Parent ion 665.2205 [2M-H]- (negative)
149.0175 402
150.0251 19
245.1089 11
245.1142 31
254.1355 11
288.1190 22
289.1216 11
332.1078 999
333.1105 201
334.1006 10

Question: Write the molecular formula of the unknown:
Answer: C16H19N3O3S
Question: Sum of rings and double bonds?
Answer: 9
Question: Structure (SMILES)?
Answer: c1(-c2ccc(C(=O)NC(C(=O)O)C3CCCCC3)s2)cc[nH]n1
Question: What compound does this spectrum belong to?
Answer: 2-cyclohexyl-2-{[5-(1H-pyrazol-3-yl)thiophen-2-yl]formamido}acetic acid
Question: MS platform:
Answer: Bruker timsTOF Pro 2
Question: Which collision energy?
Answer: 20/40/60 eV combined
Question: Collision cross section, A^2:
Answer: 256.3
